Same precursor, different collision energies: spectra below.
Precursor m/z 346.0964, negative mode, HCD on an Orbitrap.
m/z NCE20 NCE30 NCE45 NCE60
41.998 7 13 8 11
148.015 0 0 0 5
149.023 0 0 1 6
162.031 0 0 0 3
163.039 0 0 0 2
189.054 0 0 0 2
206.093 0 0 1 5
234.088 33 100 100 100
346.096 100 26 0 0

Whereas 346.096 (C17H17ClN3O3-) is the most intense fragment under gentle conditions, 234.088 (C11H12N3O3-) prevails under harsh ones.
ADDUCT	[M-H]-
FRAGMENTS	234.088 C11H12N3O3-; 41.998 CNO-
FORMULA	C17H18ClN3O3
SMILES	O=C1NC2=C(C(=O)N(CC3CCCO3)C2)C(c2ccccc2Cl)N1
